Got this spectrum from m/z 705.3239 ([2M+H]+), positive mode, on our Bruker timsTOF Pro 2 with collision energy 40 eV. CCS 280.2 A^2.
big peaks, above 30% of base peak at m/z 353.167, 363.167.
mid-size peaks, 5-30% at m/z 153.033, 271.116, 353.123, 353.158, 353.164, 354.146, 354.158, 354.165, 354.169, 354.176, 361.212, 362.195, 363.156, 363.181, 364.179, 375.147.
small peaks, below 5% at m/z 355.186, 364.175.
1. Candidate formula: C21H21FN2O2
2. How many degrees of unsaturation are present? 12
3. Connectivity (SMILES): COc1ccc(F)cc1C(=O)N1CCC(c2c[nH]c3ccccc23)CC1
